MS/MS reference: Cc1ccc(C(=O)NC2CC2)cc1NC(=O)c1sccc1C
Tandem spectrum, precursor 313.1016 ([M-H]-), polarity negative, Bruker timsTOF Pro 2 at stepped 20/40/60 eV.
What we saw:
tall (above 30% of base peak):
215.0826 [C12H11N2O2-]	313.1024 [C17H17N2O2S-]	97.0120 [C5H5S-]
medium (5-30%):
70.9961	132.0457 [C8H6NO-]
short (below 5%):
96.0050 [C5H4S-]
Collision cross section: 180.2
